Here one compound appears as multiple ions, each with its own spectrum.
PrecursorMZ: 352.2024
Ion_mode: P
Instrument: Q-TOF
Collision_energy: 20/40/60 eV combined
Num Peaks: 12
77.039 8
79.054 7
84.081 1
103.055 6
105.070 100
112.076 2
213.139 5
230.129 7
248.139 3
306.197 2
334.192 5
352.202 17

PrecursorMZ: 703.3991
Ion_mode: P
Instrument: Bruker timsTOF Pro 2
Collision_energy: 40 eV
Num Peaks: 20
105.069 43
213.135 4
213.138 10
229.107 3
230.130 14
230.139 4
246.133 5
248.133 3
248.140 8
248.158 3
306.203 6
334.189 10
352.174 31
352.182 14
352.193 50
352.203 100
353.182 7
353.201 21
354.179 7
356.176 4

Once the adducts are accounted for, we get 351.1951 from 352.2024 as [M+H]+, 351.1959 from 703.3991 as [2M+H]+.
1. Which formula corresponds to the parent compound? C21H25N3O2
2. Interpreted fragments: from the [M+H]+ precursor, 230.129 C13H16N3O+, 105.070 C8H9+, 103.055 C8H7+, 79.054 C6H7+, 77.039 C6H5+
3. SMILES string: Cc1ccccc1CN(Cc1ccccn1)C(=O)C1CCCCC(=O)N1
